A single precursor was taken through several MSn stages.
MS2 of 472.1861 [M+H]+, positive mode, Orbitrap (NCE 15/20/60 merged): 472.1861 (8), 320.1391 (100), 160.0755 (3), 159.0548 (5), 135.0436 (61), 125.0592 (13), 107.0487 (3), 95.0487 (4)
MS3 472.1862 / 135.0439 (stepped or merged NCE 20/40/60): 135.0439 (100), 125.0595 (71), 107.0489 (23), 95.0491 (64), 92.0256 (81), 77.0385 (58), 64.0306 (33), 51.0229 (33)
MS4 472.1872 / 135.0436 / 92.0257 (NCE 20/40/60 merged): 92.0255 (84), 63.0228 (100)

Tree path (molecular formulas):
C27H26N3O5+, minus C19H19N3O3 gives C8H7O2+, minus C2H3O gives C6H4O+
formula: C27H25N3O5
smiles: c1(OC)cccc(C(=O)N(C(=O)c2cccc(OC)c2)c2c(C)n(C)n(-c3ccccc3)c2=O)c1
